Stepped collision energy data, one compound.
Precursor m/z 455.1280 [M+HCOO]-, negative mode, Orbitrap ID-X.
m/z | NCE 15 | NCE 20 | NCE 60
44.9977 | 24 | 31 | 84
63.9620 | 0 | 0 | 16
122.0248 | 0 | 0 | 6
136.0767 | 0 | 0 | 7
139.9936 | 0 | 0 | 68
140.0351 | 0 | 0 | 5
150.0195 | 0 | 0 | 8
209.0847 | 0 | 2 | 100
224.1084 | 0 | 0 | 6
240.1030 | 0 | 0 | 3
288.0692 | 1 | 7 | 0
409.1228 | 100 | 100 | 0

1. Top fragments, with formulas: 409.1228 C22H21N2O4S-, 139.9936 C6H4O2S-, 63.9620 O2S-
2. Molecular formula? C22H22N2O4S
3. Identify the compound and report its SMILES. COc1ccccc1N(C)S(=O)(=O)c1ccc(C(=O)NCc2ccccc2)cc1
